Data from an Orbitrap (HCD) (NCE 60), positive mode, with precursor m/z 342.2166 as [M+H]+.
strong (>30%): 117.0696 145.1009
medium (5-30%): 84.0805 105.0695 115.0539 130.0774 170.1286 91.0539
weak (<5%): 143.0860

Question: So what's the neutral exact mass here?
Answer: 341.2103
Question: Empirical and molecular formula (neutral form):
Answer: C20H27N3O2
Question: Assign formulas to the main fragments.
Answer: 170.1286 C8H16N3O+, 145.1009 C11H13+, 130.0774 C10H10+, 117.0696 C9H9+, 115.0539 C9H7+, 105.0695 C8H9+, 91.0539 C7H7+, 84.0805 C5H10N+
Question: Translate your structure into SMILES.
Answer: Cc1ccccc1C1(C(=O)N2CCCC(N3CCNC3=O)C2)CCC1
